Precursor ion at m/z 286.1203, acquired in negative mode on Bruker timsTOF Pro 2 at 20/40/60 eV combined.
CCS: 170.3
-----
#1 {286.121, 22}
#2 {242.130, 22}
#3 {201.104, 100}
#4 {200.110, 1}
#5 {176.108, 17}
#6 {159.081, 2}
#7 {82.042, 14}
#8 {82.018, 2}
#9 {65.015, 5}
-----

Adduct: [M-H]-
Candidate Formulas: C7H19ClFN7O2 (+1.0 ppm), C15H17N3O3 (+2.0 ppm), C13H14FN7 (-6.6 ppm); 28 CHNOPSFCl formulas within 10 ppm
Formula: C15H17N3O3
Fragments: 242.130 C14H16N3O-; 176.108 C11H14NO-; 82.042 C3H4N3-; 65.015 C3HN2-
Groups: carboxylic acid, amide, benzene ring, pyrazole
Name: 5-[3-(2-methylphenyl)butanamido]-1H-pyrazole-3-carboxylic acid
Smiles: Cc1ccccc1C(C)CC(=O)Nc1cc(C(=O)O)n[nH]1
